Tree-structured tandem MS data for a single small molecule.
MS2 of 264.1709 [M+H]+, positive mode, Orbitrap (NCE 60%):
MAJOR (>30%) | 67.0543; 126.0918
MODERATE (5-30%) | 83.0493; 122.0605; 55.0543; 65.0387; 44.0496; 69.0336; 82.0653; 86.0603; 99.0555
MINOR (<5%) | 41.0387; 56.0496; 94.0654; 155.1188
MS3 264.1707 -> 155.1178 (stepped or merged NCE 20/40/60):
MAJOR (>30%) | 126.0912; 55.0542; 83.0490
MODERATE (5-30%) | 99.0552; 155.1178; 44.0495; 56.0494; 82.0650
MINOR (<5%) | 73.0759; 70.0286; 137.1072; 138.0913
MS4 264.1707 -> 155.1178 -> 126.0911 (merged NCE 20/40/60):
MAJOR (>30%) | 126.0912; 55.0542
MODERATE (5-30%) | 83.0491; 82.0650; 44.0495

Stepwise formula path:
C14H22N3O2+ -(C6H7NO)-> C8H15N2O+ -(CH3N)-> C7H12NO+
1. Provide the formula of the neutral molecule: C14H21N3O2
2. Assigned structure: CC1(C)CC(=O)NCCN1Cc1ncc(C2CC2)o1
